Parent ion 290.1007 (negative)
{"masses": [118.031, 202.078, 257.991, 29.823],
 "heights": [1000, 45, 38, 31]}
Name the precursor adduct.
[M-H]-
Possible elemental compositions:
C13H16F3NO3 (-0.9 ppm), C10H17F4NO4 (-4.8 ppm), C9H12F3N7O (+8.4 ppm); 31 CHNOPSFCl formulas within 10 ppm
Give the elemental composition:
C13H16F3NO3
Inferred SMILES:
CCC(O)COc1ccc(C(=O)NCC(F)(F)F)cc1
Instrument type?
Bruker timsTOF Pro 2
Collision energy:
60 eV
CCS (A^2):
184.9
